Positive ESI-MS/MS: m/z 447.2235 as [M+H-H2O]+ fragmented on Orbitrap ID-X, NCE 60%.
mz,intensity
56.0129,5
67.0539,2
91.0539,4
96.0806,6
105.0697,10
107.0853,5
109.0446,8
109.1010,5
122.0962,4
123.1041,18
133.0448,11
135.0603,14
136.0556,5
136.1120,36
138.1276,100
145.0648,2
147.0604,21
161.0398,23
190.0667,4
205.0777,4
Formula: C28H30F2N2O2
Smiles: CC1(C)C=C(CN2CC(=Cc3ccc(F)cc3)C(=O)C(=Cc3ccc(F)cc3)C2)C(C)(C)N1O
